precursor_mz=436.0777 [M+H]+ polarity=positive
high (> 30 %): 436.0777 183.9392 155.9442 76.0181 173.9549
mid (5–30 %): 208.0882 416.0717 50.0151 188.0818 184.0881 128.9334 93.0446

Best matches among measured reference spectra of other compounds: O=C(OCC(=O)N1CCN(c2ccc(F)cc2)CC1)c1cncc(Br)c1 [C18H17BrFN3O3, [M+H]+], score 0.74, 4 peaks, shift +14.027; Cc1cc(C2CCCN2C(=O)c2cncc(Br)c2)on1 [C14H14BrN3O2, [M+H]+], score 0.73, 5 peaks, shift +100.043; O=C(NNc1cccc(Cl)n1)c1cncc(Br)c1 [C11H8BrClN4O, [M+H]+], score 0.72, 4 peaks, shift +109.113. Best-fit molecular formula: C18H19BrFN5O2. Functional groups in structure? amide; pyridine; pyrrolidine; pyrimidine; aryl fluoride; aryl bromide. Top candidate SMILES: C(=O)(c1cncc(Br)c1)N1CC2CN(c3nc(CC)c(F)c(=O)[nH]3)CC2C1. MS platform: Orbitrap ID-X, MSn scans merged into one pseudo-MS2. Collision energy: stepped or merged NCE 20/40/45/60.
